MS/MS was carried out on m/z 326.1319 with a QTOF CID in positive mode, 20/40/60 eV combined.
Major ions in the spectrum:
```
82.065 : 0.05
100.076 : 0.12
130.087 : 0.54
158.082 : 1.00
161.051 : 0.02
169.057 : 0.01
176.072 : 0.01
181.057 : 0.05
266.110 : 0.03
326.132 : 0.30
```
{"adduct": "[M+H]+", "formula": "C15H17F2N3O3", "fragments": "181.057 C9H7F2N2+, 158.082 C7H12NO3+, 130.087 C6H12NO2+, 100.076 C5H10NO+, 82.065 C5H8N+", "smiles": "FC(F)n1c(CN2CC(O)CC2C(=O)OC)nc2ccccc21", "name": "methyl 1-{[1-(difluoromethyl)-1H-1,3-benzodiazol-2-yl]methyl}-4-hydroxypyrrolidine-2-carboxylate"}
